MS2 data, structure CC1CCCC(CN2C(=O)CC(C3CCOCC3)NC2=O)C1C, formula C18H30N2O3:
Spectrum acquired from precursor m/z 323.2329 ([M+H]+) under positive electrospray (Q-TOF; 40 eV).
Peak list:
Large (above 30% of base peak)	114.092 / 97.065
Medium (5-30%)	199.108 / 93.070 / 69.071 / 83.086 / 139.076 / 126.092 / 79.055 / 121.065
Small (below 5%)	67.055 / 96.081 / 182.082 / 77.039 / 91.055 / 84.081 / 140.072 / 81.071 / 95.086 / 142.160
